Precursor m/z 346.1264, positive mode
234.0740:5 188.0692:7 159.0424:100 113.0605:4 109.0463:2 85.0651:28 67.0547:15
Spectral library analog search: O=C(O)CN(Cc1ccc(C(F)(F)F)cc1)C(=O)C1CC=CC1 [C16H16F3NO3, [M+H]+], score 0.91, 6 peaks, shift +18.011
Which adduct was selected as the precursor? [M+H]+
Neutral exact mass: 345.1188
Candidate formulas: C16H18F3NO4 (+1.0 ppm), C9H15F4N7O3 (+5.4 ppm), C14H18ClF2N5O (+6.7 ppm); 67 CHNOPSFCl formulas within 10 ppm
Determine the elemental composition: C16H18F3NO4
Molecular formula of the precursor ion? C16H19F3NO4+
Suggested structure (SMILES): C1CCOCC1C(=O)N(CC(=O)O)Cc1ccc(C(F)(F)F)cc1
Title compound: 2-[1-(oxan-3-yl)-N-{[4-(trifluoromethyl)phenyl]methyl}formamido]acetic acid
MS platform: Bruker timsTOF Pro 2
Collision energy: 40 eV
Collision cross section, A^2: 175.8
